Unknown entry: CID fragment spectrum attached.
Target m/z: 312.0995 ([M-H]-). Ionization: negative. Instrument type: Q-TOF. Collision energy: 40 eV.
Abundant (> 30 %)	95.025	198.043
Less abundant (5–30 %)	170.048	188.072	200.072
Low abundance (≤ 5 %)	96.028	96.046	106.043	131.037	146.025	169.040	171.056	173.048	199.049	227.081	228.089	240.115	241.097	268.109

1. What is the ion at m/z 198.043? C11H6N2O2-
2. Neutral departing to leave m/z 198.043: C5H8NO2
3. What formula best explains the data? C16H15N3O4
4. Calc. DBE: 11
5. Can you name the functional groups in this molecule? carboxylic acid, amide, benzene ring, pyrrolidine
6. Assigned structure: O=C(O)C1CCCN1C(=O)c1cccc(Oc2cnccn2)c1
